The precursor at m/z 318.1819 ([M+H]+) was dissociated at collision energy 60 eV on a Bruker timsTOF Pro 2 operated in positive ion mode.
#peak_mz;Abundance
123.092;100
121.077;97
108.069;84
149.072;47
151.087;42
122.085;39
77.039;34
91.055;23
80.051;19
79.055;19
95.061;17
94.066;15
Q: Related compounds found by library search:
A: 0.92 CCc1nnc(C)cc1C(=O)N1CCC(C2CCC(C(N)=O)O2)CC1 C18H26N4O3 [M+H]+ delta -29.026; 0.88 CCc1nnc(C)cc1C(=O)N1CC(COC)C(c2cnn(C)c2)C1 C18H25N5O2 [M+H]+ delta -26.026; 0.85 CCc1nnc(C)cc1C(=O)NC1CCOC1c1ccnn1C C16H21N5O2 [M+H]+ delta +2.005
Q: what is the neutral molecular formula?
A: C17H23N3O3
Q: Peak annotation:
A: 151.087 C8H11N2O+, 149.072 C8H9N2O+, 123.092 C7H11N2+, 121.077 C7H9N2+, 108.069 C6H8N2+
Q: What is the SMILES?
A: CCc1nnc(C)cc1C(=O)N1C(C(=O)O)CC2CCCCC21
